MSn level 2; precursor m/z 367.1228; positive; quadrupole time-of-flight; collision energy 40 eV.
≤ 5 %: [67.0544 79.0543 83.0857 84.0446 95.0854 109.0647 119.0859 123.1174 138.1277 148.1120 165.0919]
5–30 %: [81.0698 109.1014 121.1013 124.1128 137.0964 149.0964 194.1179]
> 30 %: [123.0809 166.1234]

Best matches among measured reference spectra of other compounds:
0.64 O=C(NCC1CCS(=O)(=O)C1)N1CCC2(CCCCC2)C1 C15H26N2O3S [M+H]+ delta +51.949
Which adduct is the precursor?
[M+H]+
Uncharged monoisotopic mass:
366.1146
Determine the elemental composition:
C18H20ClFN2O3
Fragment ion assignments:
194.1179 C11H16NO2+, 137.0964 C9H13O+, 123.0809 C8H11O+, 109.1014 C8H13+, 81.0698 C6H9+
RDB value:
9
Proposed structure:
O=C(CN1C(=O)CC2(CCCCC2)CC1=O)Nc1ccc(F)c(Cl)c1
